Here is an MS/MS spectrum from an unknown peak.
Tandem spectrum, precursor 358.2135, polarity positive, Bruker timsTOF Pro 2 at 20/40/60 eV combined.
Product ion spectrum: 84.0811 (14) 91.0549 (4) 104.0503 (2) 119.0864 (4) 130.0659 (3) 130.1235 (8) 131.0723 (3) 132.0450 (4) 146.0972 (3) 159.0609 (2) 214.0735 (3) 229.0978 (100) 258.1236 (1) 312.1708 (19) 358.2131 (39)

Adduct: [M+H]+
Proposed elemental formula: C20H27N3O3
SMILES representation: CCOC1CCN(C(=O)c2nn(-c3cccc(C(C)C)c3)cc2O)CC1
